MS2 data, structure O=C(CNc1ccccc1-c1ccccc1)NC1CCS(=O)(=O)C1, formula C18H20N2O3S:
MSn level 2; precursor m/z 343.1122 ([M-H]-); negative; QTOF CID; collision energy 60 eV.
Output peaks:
Peak m/z | Rel. Int. | assignment
63.963 | 999 | O2S-
78.987 | 491 | CH3O2S-
166.067 | 102 | C12H8N-
178.067 | 23 | 
Ion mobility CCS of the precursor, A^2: 183.0
